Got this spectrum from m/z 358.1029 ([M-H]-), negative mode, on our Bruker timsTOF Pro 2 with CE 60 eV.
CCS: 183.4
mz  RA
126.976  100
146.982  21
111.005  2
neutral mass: 359.1100
precursor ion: C17H19ClF2NO3-
fragments: 146.982 C6H2ClF2-; 126.976 C6HClF-
formula: C17H20ClF2NO3
rdbe: 7
groups: amide, benzene ring, aryl fluoride, aryl chloride
smiles: CCOC1CC(NC(=O)c2cc(F)c(Cl)cc2F)C12CCOCC2
